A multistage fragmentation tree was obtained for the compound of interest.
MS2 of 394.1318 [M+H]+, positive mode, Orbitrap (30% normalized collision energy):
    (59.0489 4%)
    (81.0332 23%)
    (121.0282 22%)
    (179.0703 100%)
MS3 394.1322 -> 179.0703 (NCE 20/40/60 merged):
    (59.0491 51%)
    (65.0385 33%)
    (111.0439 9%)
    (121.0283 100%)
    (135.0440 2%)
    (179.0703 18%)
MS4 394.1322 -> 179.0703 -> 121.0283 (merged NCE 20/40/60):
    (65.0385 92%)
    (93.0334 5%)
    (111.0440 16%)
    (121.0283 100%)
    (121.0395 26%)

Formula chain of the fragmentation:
C19H24NO6S+ -(C9H13NO3S)-> C10H11O3+ -(C3H6O)-> C7H5O2+
Which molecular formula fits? C19H23NO6S. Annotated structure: COCCOc1ccc(C(=O)N2CCC(S(=O)(=O)Cc3ccco3)C2)cc1.
